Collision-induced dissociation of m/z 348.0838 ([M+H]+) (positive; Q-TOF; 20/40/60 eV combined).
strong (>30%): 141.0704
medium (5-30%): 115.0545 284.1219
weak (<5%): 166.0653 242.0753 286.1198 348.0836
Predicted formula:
C16H17N3O2S2
Candidate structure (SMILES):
c1(NCCC)nnc(S(=O)(=O)Cc2cccc3ccccc23)s1
